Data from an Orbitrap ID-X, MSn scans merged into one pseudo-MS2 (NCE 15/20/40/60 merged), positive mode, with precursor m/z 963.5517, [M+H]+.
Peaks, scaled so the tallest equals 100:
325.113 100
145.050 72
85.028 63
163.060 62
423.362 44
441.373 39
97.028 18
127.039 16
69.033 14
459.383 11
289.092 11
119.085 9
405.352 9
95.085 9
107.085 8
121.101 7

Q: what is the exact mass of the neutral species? 962.5450
Formula: C48H82O19
Which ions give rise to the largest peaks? 441.373 C30H49O2+, 423.362 C30H47O+, 163.060 C6H11O5+, 145.050 C6H9O4+, 85.028 C4H5O2+
Record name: Mogroside III A1
Annotated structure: CC(CCC(OC1OC(COC2OC(CO)C(O)C(O)C2O)C(O)C(O)C1OC1OC(CO)C(O)C(O)C1O)C(C)(C)O)C1CCC2(C)C3CC=C4C(CCC(O)C4(C)C)C3(C)C(O)CC12C
